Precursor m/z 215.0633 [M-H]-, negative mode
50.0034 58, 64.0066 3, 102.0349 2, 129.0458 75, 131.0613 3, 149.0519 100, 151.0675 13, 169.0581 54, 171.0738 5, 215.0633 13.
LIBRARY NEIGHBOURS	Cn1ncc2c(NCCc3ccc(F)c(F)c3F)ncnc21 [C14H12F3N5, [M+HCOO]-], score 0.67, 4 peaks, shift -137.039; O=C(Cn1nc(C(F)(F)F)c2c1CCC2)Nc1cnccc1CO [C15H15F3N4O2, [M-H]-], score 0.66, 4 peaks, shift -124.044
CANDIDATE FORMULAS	C14H13Cl (0.0 ppm), C4H11ClF2N6 (+1.8 ppm), C9H10F2N2O2 (-2.1 ppm), C12H9FN2O (+3.2 ppm), C10H14FO2P (-4.5 ppm)
FORMULA	C9H10F2N2O2
FRAGMENTS	169.0581 C8H7F2N2-; 149.0519 C8H6FN2-; 129.0458 C8H5N2-
GROUPS	carboxylic acid; imidazole
SMILES	O=C(O)c1c(C(F)F)nc2n1CCCC2
INSTRUMENT	Orbitrap ID-X, MSn scans merged into one pseudo-MS2
COLLISION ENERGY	NCE 15/20/30/40/60 merged
